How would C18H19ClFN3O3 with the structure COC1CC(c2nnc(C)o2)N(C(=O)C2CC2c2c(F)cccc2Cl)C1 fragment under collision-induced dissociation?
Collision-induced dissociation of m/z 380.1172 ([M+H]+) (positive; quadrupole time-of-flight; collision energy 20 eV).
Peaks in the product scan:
major, >30%:
197.0170 / 296.0854 / 380.1176
moderate, 5-30%:
100.0764 / 184.1086 / 281.0501
minor, <5%:
162.0487 / 169.0220
CCS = 183.1
